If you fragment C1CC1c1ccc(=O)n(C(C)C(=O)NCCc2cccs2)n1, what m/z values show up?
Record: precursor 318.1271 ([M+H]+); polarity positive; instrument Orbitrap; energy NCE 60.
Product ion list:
> 30 %: 163.0865 [C9H11N2O+]
5–30 %: 137.0708 [C7H9N2O+]; 121.0520 [C7H7NO+]
≤ 5 %: 120.0442 [C7H6NO+]; 94.0648; 93.0570; 92.0491
